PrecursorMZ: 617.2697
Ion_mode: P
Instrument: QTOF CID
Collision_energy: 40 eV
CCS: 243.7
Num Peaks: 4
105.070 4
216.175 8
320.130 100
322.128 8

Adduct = [2M+Na]+
Neutral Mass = 297.1399
Formula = C15H23NO3S
Fragments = 320.130 C15H23NNaO3S+; 105.070 C8H9+
Smiles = Cc1ccccc1CS(=O)(=O)NCC1(O)CCCCC1
